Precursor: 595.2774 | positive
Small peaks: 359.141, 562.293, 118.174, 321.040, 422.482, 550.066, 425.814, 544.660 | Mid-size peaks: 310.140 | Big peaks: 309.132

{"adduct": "[2M+Na]+", "formula": "C15H18N4O2", "precursor_ion": "C30H36N8NaO4+", "fragments": "309.132 C15H18N4NaO2+", "instrument": "Bruker timsTOF Pro 2", "collision_energy": "stepped 20/40/60 eV", "ccs": "261.8"}
